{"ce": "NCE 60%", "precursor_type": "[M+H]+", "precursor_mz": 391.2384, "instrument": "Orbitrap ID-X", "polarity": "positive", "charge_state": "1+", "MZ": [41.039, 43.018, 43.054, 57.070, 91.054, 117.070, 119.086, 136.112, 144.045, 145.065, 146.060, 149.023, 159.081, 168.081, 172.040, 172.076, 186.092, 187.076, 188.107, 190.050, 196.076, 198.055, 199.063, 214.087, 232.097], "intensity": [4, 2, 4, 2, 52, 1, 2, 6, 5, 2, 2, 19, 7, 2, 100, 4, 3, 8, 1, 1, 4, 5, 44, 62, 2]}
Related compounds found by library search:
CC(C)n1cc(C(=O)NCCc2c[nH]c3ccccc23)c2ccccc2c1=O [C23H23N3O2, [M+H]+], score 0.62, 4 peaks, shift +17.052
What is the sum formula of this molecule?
C25H30N2O2
Key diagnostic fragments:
91.054 = benzyl/tropylium
So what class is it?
Hydroxycinnamic acids and derivatives
Structure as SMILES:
C(C)(C)c1cc(C=C(C#N)C(=O)NCCCc2ccccc2)cc(C(C)C)c1O
